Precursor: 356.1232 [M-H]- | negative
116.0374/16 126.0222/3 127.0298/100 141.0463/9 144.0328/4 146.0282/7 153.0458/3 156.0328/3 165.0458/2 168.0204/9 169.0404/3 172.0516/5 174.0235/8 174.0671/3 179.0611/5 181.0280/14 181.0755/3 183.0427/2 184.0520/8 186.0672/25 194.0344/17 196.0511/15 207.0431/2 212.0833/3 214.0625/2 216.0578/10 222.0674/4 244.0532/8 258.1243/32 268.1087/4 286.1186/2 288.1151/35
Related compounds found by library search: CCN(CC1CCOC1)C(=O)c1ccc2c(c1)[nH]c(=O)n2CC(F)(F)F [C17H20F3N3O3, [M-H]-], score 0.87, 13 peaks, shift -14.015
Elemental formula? C16H18F3N3O3
Composition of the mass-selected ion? C16H17F3N3O3-
Identify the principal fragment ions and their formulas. 288.1151 C15H15FN3O2-, 258.1243 C14H16N3O2-, 127.0298 C8H3N2-
Predicted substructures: amide; benzene ring; imidazole; trifluoromethyl
Structural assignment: CN(CC1CCCO1)C(=O)c1ccc2c(c1)[nH]c(=O)n2CC(F)(F)F
Instrument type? Bruker timsTOF Pro 2
CE: 60 eV
Collision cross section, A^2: 183.1
